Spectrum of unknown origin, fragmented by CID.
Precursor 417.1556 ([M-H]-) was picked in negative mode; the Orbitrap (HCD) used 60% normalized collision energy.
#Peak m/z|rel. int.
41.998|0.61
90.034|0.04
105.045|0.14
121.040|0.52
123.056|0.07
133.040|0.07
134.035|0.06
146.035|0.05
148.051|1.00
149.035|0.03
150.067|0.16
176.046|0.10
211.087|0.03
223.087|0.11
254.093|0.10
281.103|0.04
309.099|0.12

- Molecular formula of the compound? C23H22N4O4
- 2D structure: O=C(NCc1ccc(C(=O)N2CCc3c(nc[nH]c3=O)C2)cc1)OCc1ccccc1
